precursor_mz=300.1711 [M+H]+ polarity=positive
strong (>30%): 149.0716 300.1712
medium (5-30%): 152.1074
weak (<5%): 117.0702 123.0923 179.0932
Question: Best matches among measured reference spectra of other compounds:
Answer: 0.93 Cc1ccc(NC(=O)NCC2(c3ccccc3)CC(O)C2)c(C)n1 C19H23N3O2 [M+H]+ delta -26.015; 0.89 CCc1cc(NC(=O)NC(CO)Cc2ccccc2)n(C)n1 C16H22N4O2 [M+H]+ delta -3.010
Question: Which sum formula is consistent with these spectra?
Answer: C17H21N3O2
Question: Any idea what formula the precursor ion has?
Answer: C17H22N3O2+
Question: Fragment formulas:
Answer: 152.1074 C9H14NO+; 149.0716 C8H9N2O+; 123.0923 C7H11N2+
Question: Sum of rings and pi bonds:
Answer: 9
Question: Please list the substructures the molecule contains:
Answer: alcohol, urea, benzene ring, pyridine
Question: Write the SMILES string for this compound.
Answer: Cc1ccc(NC(=O)NC(CO)Cc2ccccc2)c(C)n1
Question: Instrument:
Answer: Bruker timsTOF Pro 2
Question: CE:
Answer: 20 eV
Question: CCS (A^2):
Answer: 175.3
